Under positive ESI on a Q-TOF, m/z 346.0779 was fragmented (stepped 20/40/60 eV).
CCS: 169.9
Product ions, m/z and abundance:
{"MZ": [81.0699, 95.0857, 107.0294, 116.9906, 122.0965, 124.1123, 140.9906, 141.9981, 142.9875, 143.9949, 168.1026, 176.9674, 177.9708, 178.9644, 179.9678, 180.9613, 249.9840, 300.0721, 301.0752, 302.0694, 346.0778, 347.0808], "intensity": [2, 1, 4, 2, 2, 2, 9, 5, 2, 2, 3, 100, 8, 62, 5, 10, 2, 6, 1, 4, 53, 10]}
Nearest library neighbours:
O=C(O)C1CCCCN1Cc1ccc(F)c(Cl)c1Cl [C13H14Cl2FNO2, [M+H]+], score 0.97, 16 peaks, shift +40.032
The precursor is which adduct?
[M+H]+
MONOISOTOPIC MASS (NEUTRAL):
345.0699
Which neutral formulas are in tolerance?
C16H18Cl2FNO2 (+2.2 ppm), C11H20FNO6S2 (-2.9 ppm), C18H11N5OS (+6.4 ppm), C14H11F4N3O3 (-8.8 ppm), C14H17Cl2F4N (+9.3 ppm); 91 CHNOPSFCl formulas within 10 ppm
Deduce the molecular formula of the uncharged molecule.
C16H18Cl2FNO2
Precursor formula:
C16H19Cl2FNO2+
Give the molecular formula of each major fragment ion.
300.0721 C15H17Cl2FN+; 176.9674 C7H4Cl2F+; 168.1026 C9H14NO2+; 141.9981 C7H4ClF+; 140.9906 C7H3ClF+; 107.0294 C7H4F+
Losses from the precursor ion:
CH2O2 (formic acid (or H2O + CO)) to 300.0721
Groups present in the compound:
carboxylic acid, tertiary amine, benzene ring, pyrrolidine, aryl fluoride, aryl chloride
Which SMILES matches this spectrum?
O=C(O)C1CC2CCCCC2N1Cc1ccc(F)c(Cl)c1Cl
